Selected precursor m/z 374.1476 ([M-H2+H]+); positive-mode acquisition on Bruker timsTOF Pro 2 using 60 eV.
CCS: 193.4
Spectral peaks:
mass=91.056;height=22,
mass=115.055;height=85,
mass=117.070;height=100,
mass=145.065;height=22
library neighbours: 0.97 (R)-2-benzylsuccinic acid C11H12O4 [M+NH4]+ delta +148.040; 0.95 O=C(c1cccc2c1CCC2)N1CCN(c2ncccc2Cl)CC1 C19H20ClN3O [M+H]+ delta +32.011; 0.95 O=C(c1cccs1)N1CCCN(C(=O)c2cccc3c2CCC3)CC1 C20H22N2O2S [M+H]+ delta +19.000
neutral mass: 375.1558
candidate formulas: C20H20F3N3O (+0.3 ppm), C12H19F2N9O3 (-5.1 ppm), C14H27F2NO6S (+8.7 ppm), C19H22FN3O4 (-9.2 ppm), C13H30ClN3O5S (-9.3 ppm); 82 CHNOPSFCl formulas within 10 ppm
formula: C20H20F3N3O
fragments: 145.065 C10H9O+, 117.070 C9H9+, 115.055 C9H7+
smiles: O=C(c1cccc2c1CCC2)N1CCN(c2ccc(C(F)(F)F)cn2)CC1
